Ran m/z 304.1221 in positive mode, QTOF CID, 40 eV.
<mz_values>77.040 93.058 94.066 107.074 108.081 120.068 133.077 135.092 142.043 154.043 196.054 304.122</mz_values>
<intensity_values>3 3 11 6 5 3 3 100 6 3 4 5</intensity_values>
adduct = [M+H]+
formula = C16H18ClN3O
rdbe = 9
smiles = Cc1ccc(NC(=O)C2CCc3cnn(C)c3C2)cc1Cl
name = N-(3-chloro-4-methylphenyl)-1-methyl-4,5,6,7-tetrahydro-1H-indazole-6-carboxamide
